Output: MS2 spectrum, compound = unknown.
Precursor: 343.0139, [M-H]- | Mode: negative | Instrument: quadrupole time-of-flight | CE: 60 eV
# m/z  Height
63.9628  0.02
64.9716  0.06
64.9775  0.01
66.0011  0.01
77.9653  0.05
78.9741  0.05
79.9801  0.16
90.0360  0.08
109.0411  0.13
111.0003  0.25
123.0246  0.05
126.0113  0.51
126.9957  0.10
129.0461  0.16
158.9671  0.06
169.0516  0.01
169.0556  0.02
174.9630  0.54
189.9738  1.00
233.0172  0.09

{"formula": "C11H12ClF3N2O3S", "smiles": "O=C(CC(F)(F)F)NCCNS(=O)(=O)c1cccc(Cl)c1", "name": "N-[2-(3-chlorobenzenesulfonamido)ethyl]-3,3,3-trifluoropropanamide"}
